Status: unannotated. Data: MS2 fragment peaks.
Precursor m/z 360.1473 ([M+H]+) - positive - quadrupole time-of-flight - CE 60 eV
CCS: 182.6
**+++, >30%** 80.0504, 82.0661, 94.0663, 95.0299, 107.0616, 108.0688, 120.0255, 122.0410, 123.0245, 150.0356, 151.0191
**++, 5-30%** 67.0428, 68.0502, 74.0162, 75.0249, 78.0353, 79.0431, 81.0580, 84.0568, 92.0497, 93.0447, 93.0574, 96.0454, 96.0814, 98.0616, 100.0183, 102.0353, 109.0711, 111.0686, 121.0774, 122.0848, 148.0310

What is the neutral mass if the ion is [M+H]+? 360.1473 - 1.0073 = 359.1400 Da.
Accurate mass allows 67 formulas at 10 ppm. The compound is C17H18FN5O3 (+1.8 ppm, 11 rings plus double bonds).
Going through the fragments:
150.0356 C8H5FNO+, loss of C9H14N4O2
122.0410 C7H5FN+, loss of C10H14N4O3
120.0255 C7H3FN+, loss of C10H16N4O3
100.0183 C7H2N+, loss of C10H17FN4O3
98.0616 C5H8NO+, loss of C12H11FN4O2
96.0814 C6H10N+, loss of C11H9FN4O3
84.0568 C3H6N3+, loss of C14H13FN2O3
82.0661 C5H8N+, loss of C12H11FN4O3
68.0502 C4H6N+, loss of C13H13FN4O3
Suggested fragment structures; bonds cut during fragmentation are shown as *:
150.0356 *Cc1noc2ccc(F)cc12
98.0616 *C1CN(*)CC1OC
84.0568 *c1cn(C)nn1
We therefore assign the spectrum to COC1CN(C(=O)Cc2noc3ccc(F)cc23)CC1c1cn(C)nn1, a compound of formula C17H18FN5O3.
